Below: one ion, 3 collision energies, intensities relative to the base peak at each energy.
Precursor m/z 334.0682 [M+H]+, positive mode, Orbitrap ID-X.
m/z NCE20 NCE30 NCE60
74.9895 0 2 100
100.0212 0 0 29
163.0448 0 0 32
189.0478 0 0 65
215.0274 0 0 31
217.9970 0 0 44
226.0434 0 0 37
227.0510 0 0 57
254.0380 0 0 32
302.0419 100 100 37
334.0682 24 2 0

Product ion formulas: 302.0419 C14H12N3OS2+, 254.0380 C13H8N3OS+, 226.0434 C12H8N3S+
Top-ranked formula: C15H15N3O2S2
Putative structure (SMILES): COC(=O)c1c(SC)nn(-c2nc3c(C)cccc3s2)c1C
